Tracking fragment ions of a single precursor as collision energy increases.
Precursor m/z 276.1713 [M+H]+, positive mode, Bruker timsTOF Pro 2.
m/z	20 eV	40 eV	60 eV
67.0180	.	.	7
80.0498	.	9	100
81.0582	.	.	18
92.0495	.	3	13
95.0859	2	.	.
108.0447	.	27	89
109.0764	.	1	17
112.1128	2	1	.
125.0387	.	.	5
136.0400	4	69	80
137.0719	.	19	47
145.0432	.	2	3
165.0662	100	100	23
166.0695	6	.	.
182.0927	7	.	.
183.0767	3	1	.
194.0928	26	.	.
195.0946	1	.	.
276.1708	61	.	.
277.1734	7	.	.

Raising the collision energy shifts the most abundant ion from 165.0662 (C8H9N2O2+) to 80.0498 (C5H6N+).
Q: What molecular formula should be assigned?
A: C15H21N3O2
Q: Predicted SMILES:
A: C=CC1CCN(C(=O)c2c(C)c(C)nn(C)c2=O)CC1
